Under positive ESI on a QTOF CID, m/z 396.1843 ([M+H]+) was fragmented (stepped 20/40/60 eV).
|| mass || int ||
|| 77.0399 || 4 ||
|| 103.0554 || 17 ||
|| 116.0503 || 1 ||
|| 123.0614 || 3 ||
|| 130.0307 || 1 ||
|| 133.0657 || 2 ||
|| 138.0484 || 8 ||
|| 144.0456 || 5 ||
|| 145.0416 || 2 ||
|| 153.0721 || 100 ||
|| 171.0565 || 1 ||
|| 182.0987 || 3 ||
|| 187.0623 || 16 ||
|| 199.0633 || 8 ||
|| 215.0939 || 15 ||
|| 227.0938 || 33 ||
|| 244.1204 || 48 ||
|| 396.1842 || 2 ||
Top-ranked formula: C21H22FN5O2. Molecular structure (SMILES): CCn1c(=O)c2ccccc2n2c(CNC(C)c3c(F)cccc3OC)nnc12.
